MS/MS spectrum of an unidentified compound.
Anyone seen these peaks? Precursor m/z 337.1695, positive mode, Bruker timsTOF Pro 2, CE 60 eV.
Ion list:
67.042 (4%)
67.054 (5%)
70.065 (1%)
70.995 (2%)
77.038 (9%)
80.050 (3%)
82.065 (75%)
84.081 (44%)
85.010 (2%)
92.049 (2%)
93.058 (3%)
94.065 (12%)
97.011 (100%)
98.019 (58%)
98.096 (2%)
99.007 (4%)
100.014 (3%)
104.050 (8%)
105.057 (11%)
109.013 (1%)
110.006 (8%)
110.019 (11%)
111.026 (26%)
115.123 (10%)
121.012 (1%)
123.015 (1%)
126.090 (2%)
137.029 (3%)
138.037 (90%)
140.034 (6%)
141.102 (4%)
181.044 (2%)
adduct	[M+H]+
formula	C16H24N4O2S
name	3-[(1-acetylpyrrolidin-3-yl)methyl]-1-[(4-cyclopropyl-1,3-thiazol-2-yl)methyl]-3-methylurea
smiles	CC(=O)N1CCC(CN(C)C(=O)NCc2nc(C3CC3)cs2)C1
